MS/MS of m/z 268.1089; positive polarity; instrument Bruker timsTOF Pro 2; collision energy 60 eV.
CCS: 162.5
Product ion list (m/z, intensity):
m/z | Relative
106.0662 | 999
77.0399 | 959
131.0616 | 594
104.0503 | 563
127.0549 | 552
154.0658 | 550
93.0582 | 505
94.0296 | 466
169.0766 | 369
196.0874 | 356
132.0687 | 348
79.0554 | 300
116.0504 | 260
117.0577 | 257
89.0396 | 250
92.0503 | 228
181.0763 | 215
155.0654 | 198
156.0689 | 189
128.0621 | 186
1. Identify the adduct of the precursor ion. [M+H]+
2. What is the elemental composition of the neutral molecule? C15H13N3O2
3. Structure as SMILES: CC(=O)Nc1cc(-c2ccoc2)nn1-c1ccccc1
